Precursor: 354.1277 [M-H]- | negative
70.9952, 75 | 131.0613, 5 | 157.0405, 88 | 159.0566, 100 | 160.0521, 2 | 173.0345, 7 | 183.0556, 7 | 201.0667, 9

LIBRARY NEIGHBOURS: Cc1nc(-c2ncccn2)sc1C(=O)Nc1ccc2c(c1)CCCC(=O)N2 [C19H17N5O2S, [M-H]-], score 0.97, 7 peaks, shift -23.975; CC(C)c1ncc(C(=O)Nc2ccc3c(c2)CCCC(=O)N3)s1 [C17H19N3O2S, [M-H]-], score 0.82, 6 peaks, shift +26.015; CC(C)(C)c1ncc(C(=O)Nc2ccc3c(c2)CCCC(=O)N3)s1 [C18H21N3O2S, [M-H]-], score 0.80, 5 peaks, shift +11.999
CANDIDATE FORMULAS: C19H21N3O2S (-1.3 ppm), C13H23ClF5NO2 (+3.5 ppm), C14H24F3N3S2 (-3.9 ppm), C15H17N9S (+6.2 ppm), C12H21F3N5O2P (-9.9 ppm); 73 CHNOPSFCl formulas within 10 ppm
FORMULA: C19H21N3O2S
SMILES: Cc1nc(CC2CC2)sc1C(=O)Nc1ccc2c(c1)CCCC(=O)N2
INSTRUMENT: Bruker timsTOF Pro 2
COLLISION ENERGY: 60 eV
CCS: 209.5
